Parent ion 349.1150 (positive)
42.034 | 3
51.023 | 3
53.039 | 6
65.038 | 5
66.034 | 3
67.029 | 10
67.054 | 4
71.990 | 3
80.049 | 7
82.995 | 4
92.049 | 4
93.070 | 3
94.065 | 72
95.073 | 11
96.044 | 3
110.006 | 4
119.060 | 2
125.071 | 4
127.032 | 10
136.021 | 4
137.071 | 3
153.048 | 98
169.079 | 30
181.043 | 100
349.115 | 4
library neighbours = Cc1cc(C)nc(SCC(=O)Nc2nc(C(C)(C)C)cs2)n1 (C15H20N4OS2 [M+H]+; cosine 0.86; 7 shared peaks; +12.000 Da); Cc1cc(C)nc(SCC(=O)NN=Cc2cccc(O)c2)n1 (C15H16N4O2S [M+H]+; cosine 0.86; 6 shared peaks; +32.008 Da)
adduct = [M+H]+
formula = C16H20N4OS2
groups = amide, thioether, thiazole, pyrimidine
smiles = Cc1cc(C)nc(SCC(=O)Nc2nc3c(s2)CC(C)CC3)n1
instrument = Orbitrap ID-X, MSn scans merged into one pseudo-MS2
collision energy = merged NCE 15/20/40/60
